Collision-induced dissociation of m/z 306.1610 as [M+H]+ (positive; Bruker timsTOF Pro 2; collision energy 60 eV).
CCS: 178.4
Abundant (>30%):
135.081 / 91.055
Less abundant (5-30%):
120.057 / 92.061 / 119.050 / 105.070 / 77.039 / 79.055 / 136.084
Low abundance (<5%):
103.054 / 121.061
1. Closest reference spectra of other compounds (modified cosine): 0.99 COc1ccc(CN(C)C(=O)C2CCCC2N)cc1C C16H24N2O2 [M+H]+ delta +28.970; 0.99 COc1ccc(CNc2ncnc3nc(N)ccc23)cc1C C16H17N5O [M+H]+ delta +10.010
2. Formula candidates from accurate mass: C8H22ClF2N7O (-1.7 ppm), C11H21ClFN7 (+2.0 ppm), C19H19N3O (+3.0 ppm), C9H20FN9S (-3.0 ppm), C11H23F4N3S (-3.8 ppm); 21 CHNOPSFCl formulas within 10 ppm
3. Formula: C19H19N3O
4. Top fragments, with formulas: 135.081 C9H11O+; 119.050 C8H7O+; 105.070 C8H9+; 103.054 C8H7+; 91.055 C7H7+; 79.055 C6H7+; 77.039 C6H5+
5. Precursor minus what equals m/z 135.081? C10H9N3
6. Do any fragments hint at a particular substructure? 91.055 = benzyl/tropylium; 77.039 = phenyl
7. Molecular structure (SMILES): COc1ccc(CNc2ccc(-c3ccccc3)nn2)cc1C
